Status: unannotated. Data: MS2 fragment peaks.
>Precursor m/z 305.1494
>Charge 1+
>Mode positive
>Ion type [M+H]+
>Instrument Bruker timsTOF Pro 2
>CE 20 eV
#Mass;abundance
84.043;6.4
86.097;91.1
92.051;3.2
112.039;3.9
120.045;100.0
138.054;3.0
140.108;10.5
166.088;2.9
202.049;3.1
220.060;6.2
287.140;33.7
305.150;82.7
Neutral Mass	304.1423
Precursor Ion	C16H21N2O4+
Fragments	287.140 C16H19N2O3+; 120.045 C7H6NO+; 86.097 C5H12N+
Neutral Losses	H2O (water) to 287.140
Formula	C16H20N2O4
Rdbe	8
Groups	carboxylic acid; amide; lactam; benzene ring
Smiles	CC(C)CN1CC(C(=O)Nc2cccc(C(=O)O)c2)CC1=O
